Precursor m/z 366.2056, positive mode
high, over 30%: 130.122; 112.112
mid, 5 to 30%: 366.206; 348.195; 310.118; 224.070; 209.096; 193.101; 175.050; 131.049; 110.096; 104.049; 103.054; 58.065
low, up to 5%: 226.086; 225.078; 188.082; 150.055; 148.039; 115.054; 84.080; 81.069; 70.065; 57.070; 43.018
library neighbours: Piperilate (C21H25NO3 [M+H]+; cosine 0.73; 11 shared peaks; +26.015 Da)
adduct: [M+H]+
formula: C23H27NO3
groups: ester, alcohol, tertiary amine, benzene ring, piperidine
smiles: CN1CCCCC1COC(=O)C1(O)c2ccccc2CCc2ccccc21
instrument: Orbitrap ID-X
collision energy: stepped or merged NCE 20/30/60
